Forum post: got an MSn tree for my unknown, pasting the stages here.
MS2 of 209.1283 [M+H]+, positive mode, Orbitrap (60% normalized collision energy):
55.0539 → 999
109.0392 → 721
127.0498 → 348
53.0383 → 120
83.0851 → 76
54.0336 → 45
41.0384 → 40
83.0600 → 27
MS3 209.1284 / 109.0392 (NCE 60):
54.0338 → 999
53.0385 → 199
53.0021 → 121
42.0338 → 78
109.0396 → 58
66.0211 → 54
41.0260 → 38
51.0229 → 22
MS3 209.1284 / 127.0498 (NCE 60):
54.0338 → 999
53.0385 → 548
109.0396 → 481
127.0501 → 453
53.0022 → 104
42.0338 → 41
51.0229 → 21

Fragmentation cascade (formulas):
C11H17N2O2+, minus C6H12O gives C5H5N2O+
C11H17N2O2+, minus C6H10 gives C5H7N2O2+
Question: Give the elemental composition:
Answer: C11H16N2O2
Question: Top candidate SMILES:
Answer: Cc1cc(C(=O)O)nn1C1CCCCC1
Question: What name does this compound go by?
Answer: 1-cyclohexyl-5-methyl-1H-pyrazole-3-carboxylic acid
